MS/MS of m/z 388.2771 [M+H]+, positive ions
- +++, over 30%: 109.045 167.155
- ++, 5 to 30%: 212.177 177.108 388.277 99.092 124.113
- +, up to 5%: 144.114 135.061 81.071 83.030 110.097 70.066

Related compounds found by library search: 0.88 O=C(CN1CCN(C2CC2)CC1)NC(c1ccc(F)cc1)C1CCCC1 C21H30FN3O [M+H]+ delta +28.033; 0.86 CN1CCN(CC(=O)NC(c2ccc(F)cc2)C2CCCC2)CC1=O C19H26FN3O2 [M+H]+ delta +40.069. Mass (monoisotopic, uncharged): 387.2686. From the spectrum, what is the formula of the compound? C23H34FN3O. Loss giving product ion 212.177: C12H13F. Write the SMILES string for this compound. O=C(CN1CCN(C2CCCC2)CC1)NC(c1ccc(F)cc1)C1CCCC1. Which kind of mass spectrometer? Bruker timsTOF Pro 2. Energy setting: 40 eV. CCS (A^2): 195.7.
